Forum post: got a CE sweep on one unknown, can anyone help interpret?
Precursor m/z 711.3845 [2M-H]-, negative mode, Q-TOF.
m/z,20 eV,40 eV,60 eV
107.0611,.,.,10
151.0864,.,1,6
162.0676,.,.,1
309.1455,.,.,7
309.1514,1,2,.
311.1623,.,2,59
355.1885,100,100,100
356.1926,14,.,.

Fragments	355.1885 C18H23N6O2-, 311.1623 C16H19N6O-
Formula	C18H24N6O2
Smiles	CC1Cc2c(C(=O)NCc3nnc(C4CC4)n3C3CC3)n[nH]c2C(C)O1
